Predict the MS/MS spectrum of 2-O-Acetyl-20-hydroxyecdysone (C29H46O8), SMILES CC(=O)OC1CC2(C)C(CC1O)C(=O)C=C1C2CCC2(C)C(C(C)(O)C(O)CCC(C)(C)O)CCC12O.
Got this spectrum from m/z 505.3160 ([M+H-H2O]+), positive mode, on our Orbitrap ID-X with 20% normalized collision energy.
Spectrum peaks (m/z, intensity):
99.080 (15)[C6H11O+]  125.096 (5)[C8H13O+]  127.111 (8)[C8H15O+]  143.106 (9)[C8H15O2+]  283.169 (7)[C19H23O2+]  311.201 (6)[C21H27O2+]  343.190 (100)[C21H27O4+]  345.206 (13)[C21H29O4+]  371.221 (7)[C23H31O4+]  395.222 (7)[C25H31O4+]  451.284 (22)[C29H39O4+]  469.294 (17)[C29H41O5+]
